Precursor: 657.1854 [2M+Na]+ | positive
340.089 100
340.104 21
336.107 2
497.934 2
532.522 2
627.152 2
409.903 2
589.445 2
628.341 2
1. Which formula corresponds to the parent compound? C13H14F3N3O3
2. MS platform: Bruker timsTOF Pro 2
3. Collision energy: 60 eV
4. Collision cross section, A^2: 224.8
